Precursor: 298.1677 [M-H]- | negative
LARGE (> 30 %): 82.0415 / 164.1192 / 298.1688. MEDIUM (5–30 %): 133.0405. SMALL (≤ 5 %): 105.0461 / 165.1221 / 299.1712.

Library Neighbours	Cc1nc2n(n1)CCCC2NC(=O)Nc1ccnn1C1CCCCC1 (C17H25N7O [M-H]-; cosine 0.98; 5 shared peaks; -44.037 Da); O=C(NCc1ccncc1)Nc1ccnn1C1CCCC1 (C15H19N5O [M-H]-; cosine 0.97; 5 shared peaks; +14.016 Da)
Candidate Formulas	C16H21N5O (+1.2 ppm), C12H26FNO6 (+1.9 ppm), C15H26ClN3O (-4.9 ppm), C15H25NO5 (+5.7 ppm), C10H23F2N5O3 (-6.4 ppm); 16 CHNOPSFCl formulas within 10 ppm
Formula	C16H21N5O
Precursor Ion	C16H20N5O-
Rdbe	9
Groups	urea, pyridine, pyrazole
Smiles	c1(CNC(=O)Nc2ccnn2C2CCCCC2)ccncc1
Name	3-(1-cyclohexyl-1H-pyrazol-5-yl)-1-[(pyridin-4-yl)methyl]urea
Instrument	Bruker timsTOF Pro 2
Collision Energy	20/40/60 eV combined
Ccs	186.7
